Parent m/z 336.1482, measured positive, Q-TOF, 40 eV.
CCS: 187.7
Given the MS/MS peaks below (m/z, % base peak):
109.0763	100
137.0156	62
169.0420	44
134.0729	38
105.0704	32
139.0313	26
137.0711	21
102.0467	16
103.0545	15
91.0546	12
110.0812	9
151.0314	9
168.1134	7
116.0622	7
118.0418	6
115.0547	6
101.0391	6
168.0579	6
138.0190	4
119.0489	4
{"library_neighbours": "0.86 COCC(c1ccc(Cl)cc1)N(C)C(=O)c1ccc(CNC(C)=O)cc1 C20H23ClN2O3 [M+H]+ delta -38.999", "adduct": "[M+H]+", "candidate_formulas": "C17H22ClN3O2 (+2.6 ppm), C13H26N3O3PS (-6.9 ppm), C10H19ClFN9O (+7.2 ppm), C14H22FNO7 (+8.6 ppm), C10H21N7O4S (+10.0 ppm); 49 CHNOPSFCl formulas within 10 ppm", "formula": "C17H22ClN3O2", "precursor_ion": "C17H23ClN3O2+", "fragments": "169.0420 C9H10ClO+, 139.0313 C8H8Cl+, 137.0156 C8H6Cl+, 109.0763 C6H9N2+, 105.0704 C8H9+", "name": "N-[1-(4-chlorophenyl)-2-methoxyethyl]-2-(3,5-dimethyl-1H-pyrazol-4-yl)-N-methylacetamide", "smiles": "c1(C(COC)N(C)C(=O)Cc2c(C)n[nH]c2C)ccc(Cl)cc1"}
